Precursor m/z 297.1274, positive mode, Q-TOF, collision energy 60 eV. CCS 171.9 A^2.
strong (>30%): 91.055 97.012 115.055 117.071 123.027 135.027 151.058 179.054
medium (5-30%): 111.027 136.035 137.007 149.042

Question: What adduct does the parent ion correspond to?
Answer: [M+H]+
Question: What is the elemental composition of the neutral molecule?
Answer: C14H20N2O3S
Question: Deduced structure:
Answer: CNC(=O)C(O)CNC(=O)c1csc2c1CCC(C)C2
Question: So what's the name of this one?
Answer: 2-hydroxy-N-methyl-3-[(6-methyl-4,5,6,7-tetrahydro-1-benzothiophen-3-yl)formamido]propanamide
